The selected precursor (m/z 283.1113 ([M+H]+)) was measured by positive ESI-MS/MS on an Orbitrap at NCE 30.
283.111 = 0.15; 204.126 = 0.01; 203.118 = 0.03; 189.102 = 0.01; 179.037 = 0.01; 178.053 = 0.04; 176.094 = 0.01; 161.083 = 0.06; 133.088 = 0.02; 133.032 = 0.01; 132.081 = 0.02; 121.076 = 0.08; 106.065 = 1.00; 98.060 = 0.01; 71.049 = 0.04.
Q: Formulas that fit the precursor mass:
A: C13H18N2O3S (+0.7 ppm), C13H15F5O (-1.0 ppm), C21H14O (-1.6 ppm); 15 CHNOPSFCl formulas within 5 ppm
Q: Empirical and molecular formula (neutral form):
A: C13H18N2O3S
Q: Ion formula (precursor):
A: C13H19N2O3S+
Q: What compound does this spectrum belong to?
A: 1-methanesulfonyl-N-[1-(pyridin-3-yl)ethyl]cyclobutane-1-carboxamide
Q: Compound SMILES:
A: CC(NC(=O)C1(S(C)(=O)=O)CCC1)c1cccnc1
